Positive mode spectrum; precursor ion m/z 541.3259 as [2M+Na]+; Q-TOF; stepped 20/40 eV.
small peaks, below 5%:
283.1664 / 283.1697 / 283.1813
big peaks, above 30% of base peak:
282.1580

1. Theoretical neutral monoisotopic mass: 259.1685
2. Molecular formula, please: C15H21N3O
3. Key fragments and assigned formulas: 282.1580 C15H21N3NaO+
